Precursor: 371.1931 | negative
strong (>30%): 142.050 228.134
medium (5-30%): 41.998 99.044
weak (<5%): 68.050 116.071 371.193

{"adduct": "[M-H]-", "candidate_formulas": "C16H28N4O6 (-1.4 ppm), C16H31ClF2N2O3 (+3.4 ppm), C15H31F2N2O4P (+3.8 ppm); 27 CHNOPSFCl formulas within 5 ppm", "formula": "C16H28N4O6", "precursor_ion": "C16H27N4O6-", "smiles": "CC(C)C(NC(=O)N1CCN(C(=O)NC(C(=O)O)C(C)C)CC1)C(=O)O", "instrument": "Orbitrap ID-X", "collision_energy": "NCE 20/30/60 merged"}
